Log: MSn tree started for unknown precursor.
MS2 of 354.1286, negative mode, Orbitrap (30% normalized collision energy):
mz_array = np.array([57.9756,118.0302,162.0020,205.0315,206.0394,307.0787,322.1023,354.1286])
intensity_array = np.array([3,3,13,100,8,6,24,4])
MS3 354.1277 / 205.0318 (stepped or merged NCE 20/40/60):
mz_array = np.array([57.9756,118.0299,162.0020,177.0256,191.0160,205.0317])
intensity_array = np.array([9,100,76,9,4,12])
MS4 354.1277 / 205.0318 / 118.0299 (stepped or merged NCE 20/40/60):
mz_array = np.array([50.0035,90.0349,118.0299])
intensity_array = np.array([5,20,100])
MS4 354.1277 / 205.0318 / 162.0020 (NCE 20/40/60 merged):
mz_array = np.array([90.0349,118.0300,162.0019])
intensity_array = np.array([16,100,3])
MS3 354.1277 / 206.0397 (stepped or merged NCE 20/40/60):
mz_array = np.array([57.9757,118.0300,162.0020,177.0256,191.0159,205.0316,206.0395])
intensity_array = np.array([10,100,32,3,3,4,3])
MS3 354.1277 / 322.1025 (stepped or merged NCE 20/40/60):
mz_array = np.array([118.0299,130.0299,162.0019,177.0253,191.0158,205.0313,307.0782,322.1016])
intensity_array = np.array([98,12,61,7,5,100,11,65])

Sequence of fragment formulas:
C19H20N3O2S-, minus C10H12O gives C9H8N3OS-
C19H20N3O2S-, minus CH4O gives C18H16N3OS-
1. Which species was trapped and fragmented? [M-H]-
2. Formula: C19H21N3O2S
3. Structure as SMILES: COc1ccc(-c2nc(SCC(Cc3ccccc3)OC)n[nH]2)cc1
